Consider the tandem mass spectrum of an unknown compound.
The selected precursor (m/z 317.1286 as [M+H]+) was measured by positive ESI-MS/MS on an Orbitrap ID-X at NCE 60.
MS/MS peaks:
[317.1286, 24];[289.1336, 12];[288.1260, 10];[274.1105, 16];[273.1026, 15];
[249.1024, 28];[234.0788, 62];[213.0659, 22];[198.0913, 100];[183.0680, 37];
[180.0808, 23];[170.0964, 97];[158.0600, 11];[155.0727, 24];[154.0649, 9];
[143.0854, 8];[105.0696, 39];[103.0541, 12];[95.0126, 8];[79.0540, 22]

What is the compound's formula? C20H16N2O2
Annotated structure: Cc1ccc(-n2c(-c3ccco3)nc3ccccc3c2=O)c(C)c1
